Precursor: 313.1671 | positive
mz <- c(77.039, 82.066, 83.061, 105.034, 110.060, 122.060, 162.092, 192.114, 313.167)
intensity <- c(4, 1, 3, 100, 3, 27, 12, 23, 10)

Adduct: [M+H]+
Candidate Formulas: C12H23F3N4S (+0.9 ppm), C10H20N10S (+1.6 ppm), C17H20N4O2 (+3.8 ppm), C22H20N2 (-9.1 ppm); 30 CHNOPSFCl formulas within 10 ppm
Formula: C17H20N4O2
Fragments: 192.114 C10H14N3O+, 162.092 C10H12NO+, 122.060 C7H8NO+, 105.034 C7H5O+, 77.039 C6H5+
Groups: amide; nitrile; benzene ring
Smiles: CC(C)(NC(=O)c1ccccc1)c1noc(CCCCC#N)n1
Name: N-{2-[5-(4-cyanobutyl)-1,2,4-oxadiazol-3-yl]propan-2-yl}benzamide
Instrument: Bruker timsTOF Pro 2
Collision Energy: 20 eV
Ccs: 172.3
